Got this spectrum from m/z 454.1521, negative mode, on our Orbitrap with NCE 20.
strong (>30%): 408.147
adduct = [M+HCOO]-
formula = C24H19N5O2
rdbe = 18
smiles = O=C(NCc1ccco1)c1cccc(Nc2c(-c3ccccc3)nc3cnccn23)c1
name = N-[(FURAN-2-YL)METHYL]-3-({2-PHENYLIMIDAZO[1,2-A]PYRAZIN-3-YL}AMINO)BENZAMIDE
